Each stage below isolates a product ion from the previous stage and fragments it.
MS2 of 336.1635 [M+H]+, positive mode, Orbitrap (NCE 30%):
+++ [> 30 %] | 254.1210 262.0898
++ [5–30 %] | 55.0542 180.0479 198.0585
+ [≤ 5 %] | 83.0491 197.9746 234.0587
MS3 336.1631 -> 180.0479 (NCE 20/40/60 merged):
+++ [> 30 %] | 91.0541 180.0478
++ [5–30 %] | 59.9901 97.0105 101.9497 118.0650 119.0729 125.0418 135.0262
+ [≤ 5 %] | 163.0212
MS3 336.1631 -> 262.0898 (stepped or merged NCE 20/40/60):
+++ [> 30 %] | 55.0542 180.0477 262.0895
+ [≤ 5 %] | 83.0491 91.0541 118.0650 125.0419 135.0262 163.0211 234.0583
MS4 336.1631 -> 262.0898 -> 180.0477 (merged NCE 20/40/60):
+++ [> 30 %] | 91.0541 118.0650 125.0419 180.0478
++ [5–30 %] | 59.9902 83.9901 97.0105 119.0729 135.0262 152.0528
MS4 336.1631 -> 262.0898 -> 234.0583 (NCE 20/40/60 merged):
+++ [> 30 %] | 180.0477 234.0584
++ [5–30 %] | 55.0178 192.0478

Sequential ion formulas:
C18H26NO3S+ -(C9H16O2)-> C9H10NOS+
C18H26NO3S+ -(C4H10O)-> C14H16NO2S+ -(C5H6O)-> C9H10NOS+
C18H26NO3S+ -(C4H10O)-> C14H16NO2S+ -(C2H4)-> C12H12NO2S+
Formula	C18H25NO3S
Name	butyl 2-[(cyclobutylcarbonyl)amino]-4,5,6,7-tetrahydro-1-benzothiophene-3-carboxylate
Smiles	CCCCOC(=O)c1c(NC(=O)C2CCC2)sc2c1CCCC2
